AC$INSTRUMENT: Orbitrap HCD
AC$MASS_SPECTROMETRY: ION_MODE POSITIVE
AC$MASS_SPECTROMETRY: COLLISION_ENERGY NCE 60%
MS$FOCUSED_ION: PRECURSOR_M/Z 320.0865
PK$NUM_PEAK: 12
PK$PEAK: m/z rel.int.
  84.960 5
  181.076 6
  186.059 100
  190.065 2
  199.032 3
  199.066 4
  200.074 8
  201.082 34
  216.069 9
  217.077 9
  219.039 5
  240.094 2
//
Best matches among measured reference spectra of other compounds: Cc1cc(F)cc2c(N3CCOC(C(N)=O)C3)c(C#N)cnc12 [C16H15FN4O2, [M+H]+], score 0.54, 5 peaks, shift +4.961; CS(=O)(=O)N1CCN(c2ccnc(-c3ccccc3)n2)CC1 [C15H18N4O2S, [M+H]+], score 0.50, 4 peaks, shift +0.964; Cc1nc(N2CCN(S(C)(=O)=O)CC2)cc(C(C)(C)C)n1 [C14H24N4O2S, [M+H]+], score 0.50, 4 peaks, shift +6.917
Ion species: [M+H]+
Neutral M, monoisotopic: 319.0791
Proposed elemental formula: C15H14FN3O2S
Molecule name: 3-ETHYL-4-(4-FLUORO-3-METHYLPHENYL)-4H-PYRIDO[2,3-E][1,2,4]THIADIAZINE 1,1-DIOXIDE
Which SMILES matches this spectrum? CCC1=NS(=O)(=O)c2cccnc2N1c1ccc(F)c(C)c1
